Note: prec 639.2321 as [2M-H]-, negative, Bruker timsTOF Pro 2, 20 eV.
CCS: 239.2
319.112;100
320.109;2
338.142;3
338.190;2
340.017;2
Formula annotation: C16H20N2O3S.
